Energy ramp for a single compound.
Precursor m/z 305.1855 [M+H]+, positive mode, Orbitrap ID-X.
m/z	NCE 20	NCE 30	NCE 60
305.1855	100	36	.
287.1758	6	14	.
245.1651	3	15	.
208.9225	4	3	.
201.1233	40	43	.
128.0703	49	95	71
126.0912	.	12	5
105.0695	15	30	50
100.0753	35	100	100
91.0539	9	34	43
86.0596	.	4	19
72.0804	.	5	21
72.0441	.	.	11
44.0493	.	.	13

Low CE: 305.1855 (C17H25N2O3+) most intense. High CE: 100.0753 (C5H10NO+) most intense.
{"fragments": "287.1758 C17H23N2O2+, 245.1651 C15H21N2O+, 128.0703 C6H10NO2+, 126.0912 C7H12NO+, 105.0695 C8H9+, 100.0753 C5H10NO+, 91.0539 C7H7+, 86.0596 C4H8NO+", "formula": "C17H24N2O3", "smiles": "c1cc(C(C)C)ccc1NC(=O)CC1OCCN(CC)C1=O"}
